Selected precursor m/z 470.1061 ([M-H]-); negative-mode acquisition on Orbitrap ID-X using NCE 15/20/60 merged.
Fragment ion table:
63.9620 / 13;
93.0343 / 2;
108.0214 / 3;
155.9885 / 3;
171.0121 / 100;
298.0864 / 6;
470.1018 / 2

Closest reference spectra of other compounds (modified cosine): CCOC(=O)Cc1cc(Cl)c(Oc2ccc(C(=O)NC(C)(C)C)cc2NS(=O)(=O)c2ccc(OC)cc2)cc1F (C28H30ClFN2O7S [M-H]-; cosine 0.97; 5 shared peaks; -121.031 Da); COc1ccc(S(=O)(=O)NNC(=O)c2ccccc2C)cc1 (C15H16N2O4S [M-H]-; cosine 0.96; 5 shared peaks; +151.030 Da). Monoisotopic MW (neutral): 471.1140. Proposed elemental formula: C27H21NO5S. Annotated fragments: 298.0864 C20H12NO2-; 171.0121 C7H7O3S-; 155.9885 C6H4O3S-; 63.9620 O2S-. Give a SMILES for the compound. c1ccc2c(-c3cc(NS(=O)(=O)c4ccc(OC)cc4)c4ccccc4c3O)c(O)ccc2c1.
